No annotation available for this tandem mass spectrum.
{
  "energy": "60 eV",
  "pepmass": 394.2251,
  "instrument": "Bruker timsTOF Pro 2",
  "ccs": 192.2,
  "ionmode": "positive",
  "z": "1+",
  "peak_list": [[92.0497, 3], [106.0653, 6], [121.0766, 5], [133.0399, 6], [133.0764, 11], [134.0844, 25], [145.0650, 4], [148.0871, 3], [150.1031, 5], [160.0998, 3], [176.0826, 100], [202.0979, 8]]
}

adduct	[M+H]+
formula	C22H27N5O2
smiles	CC(NC(=O)NCc1ccc(N2CCN(C)CC2)nc1)c1cc2ccccc2o1
